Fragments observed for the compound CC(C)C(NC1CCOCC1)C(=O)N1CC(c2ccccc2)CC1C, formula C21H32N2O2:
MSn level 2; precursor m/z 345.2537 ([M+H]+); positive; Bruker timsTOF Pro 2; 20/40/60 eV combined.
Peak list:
30-100%: m/z 112.1125 [C7H14N+], 156.1388 [C9H18NO+], 345.2542 [C21H33N2O2+]
5-30%: m/z 162.1282 [C11H16N+]
0-5%: m/z 67.0542 [C5H7+], 72.0807 [C4H10N+], 84.0806 [C5H10N+], 85.0647 [C5H9O+], 86.0966 [C5H12N+]
